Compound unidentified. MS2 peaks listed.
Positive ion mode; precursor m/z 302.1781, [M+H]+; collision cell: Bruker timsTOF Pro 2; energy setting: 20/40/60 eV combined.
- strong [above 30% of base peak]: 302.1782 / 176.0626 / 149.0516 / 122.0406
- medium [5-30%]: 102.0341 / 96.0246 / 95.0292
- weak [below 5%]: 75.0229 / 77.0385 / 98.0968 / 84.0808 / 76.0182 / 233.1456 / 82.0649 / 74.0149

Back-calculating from [M+H]+, 302.1781 - 1.0073 yields a neutral mass of 301.1708 Da.
10 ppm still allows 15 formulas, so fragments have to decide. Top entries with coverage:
C15H27NO3S -1.1 ppm, 55%
C16H20FN5 +1.8 ppm, 100%
C11H23N7OS +7.8 ppm, 91%
C16H20FN5 (+1.8 ppm, RDBE 9) gives the best fit to the product ions.
MS2 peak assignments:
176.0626 C9H7FN3+, loss of C7H14N2
122.0406 C7H5FN+, loss of C9H16N4
102.0341 C7H4N+, loss of C9H17FN4
95.0292 C6H4F+, loss of C10H17N5
75.0229 C6H3+, loss of C10H18FN5
Observed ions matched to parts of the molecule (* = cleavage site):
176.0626 *Cc1ccc(-n2cncn2)c(F)c1
95.0292 *c1ccc(*)c(F)c1
Our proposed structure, Fc1cc(CN2CCC3CCC(C2)N3)ccc1-n1cncn1, matches the formula C16H20FN5.
